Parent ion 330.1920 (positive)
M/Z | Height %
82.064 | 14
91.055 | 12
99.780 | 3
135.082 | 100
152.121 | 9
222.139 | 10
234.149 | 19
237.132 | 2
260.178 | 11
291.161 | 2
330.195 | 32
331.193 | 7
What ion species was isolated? [M+H]+. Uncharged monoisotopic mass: 329.1852. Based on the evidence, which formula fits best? C17H23N5O2. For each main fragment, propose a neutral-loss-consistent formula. 135.082 C9H11O+, 91.055 C7H7+, 82.064 C5H8N+. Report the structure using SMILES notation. Cc1ccccc1OCCN1CCCC(n2cnc(C(N)=O)n2)C1. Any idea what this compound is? 1-{1-[2-(2-methylphenoxy)ethyl]piperidin-3-yl}-1H-1,2,4-triazole-3-carboxamide. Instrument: Bruker timsTOF Pro 2. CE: stepped 20/40/60 eV. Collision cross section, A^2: 282.5.
